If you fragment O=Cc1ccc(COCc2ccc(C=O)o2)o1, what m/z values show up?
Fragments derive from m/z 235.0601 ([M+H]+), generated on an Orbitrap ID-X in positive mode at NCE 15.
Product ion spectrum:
(109.0287; 100) = C6H5O2+,(81.0336; 49) = C5H5O+,(177.0555; 4) = C10H9O3+,(207.0662; 2) = C11H11O4+
